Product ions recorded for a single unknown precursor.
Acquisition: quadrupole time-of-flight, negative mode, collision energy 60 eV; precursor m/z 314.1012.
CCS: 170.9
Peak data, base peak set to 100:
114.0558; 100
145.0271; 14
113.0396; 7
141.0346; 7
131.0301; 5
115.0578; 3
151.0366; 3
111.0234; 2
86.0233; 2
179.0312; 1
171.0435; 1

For [M-H]- the neutral molecule weighs 314.1012 + 1.0073 = 315.1085.
We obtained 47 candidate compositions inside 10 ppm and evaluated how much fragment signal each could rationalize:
C15H16F3NO3 +0.8 ppm, 100%
C8H16F3N7OS -1.4 ppm, 98%
C10H14FN7O4 -2.1 ppm, 100%
C8H13F4N7O2 +5.7 ppm, 98%
C8H19FN5O5P -7.3 ppm, 100%
Both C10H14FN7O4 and C15H16F3NO3 rationalize the MS/MS pattern to the same extent, and the correct formula is C15H16F3NO3 (+0.8 ppm, RDBE 7).
Main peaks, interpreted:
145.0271 C7H4F3-, loss of C8H11NO3
141.0346 C10H5O-, loss of C5H10F3NO2
131.0301 C9H4F-, loss of C6H11F2NO3
114.0558 C5H8NO2-, loss of C10H7F3O
113.0396 C9H5-, loss of C6H10F3NO3
Substructures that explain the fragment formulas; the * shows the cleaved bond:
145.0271 *c1ccc(C(F)(F)F)cc1
114.0558 *N1CCCC1C(=O)O
Taken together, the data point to O=C(O)C1CCCN1C(=O)CCc1ccc(C(F)(F)F)cc1 (C15H16F3NO3).
